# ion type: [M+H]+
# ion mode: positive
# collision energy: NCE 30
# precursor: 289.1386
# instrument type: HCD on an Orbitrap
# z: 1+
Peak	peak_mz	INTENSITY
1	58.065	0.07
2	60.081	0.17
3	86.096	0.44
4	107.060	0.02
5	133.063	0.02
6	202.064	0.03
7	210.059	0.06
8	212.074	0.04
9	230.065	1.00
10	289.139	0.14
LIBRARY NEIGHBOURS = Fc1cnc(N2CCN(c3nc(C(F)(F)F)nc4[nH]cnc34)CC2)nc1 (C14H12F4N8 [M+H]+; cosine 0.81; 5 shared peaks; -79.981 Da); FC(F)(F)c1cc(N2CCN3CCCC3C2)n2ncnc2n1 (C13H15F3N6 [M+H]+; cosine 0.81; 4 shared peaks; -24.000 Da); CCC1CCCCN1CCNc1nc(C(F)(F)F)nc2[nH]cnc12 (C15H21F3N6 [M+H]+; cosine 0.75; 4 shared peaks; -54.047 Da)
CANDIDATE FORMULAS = C11H15F3N6 (+1.0 ppm), C12H20N2O6 (-2.8 ppm), C18H18F2O (-4.3 ppm); 15 CHNOPSFCl formulas within 5 ppm
FORMULA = C11H15F3N6
PRECURSOR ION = C11H16F3N6+
FRAGMENTS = 230.065 C8H7F3N5+, 86.096 C5H12N+, 60.081 C3H10N+
RDBE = 6
SMILES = CCN(C)CCNc1ccc2nnc(C(F)(F)F)n2n1
